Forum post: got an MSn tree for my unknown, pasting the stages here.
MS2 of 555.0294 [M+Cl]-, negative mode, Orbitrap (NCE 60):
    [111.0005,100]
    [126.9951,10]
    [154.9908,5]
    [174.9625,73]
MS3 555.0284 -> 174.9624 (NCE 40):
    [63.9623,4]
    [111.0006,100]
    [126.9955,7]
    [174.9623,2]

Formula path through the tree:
C20H17Cl2F4N4O4S- -(C14H13ClF4N4O2)-> C6H4ClO2S-
FORMULA: C20H17ClF4N4O4S
CLASS: Azoles / Oxadiazoles
NAME: Avagacestat
SMILES: NC(=O)C(CCC(F)(F)F)N(Cc1ccc(-c2ncon2)cc1F)S(=O)(=O)c1ccc(Cl)cc1
